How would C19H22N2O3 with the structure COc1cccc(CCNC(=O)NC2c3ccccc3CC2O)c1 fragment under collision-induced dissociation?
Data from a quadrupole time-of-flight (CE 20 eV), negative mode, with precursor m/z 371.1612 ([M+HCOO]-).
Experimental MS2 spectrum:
over 30%	130.066 307.144
5 to 30%	307.151 325.152 325.164
up to 5%	163.087 173.072
CCS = 186.7
